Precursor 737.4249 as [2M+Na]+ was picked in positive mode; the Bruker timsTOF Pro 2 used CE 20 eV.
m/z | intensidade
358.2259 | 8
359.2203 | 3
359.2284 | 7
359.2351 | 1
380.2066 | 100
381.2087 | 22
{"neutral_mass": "357.2165", "formula": "C19H27N5O2", "fragments": "380.2066 C19H27N5NaO2+", "rdbe": "9"}
